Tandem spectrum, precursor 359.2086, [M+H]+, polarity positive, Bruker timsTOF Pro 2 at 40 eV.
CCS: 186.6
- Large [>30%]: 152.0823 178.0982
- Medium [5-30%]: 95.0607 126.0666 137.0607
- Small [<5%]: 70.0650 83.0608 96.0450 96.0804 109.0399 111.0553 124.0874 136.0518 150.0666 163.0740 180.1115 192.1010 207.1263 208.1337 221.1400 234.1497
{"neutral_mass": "358.2005", "formula": "C19H26N4O3", "precursor_ion": "C19H27N4O3+", "fragments": "208.1337 C12H18NO2+, 178.0982 C9H12N3O+, 152.0823 C7H10N3O+, 137.0607 C8H9O2+, 126.0666 C5H8N3O+, 124.0874 C6H10N3+, 109.0399 C5H5N2O+, 95.0607 C5H7N2+", "smiles": "COc1ccnc(N2CCN(CCOc3ccccc3OCC)CC2)n1"}
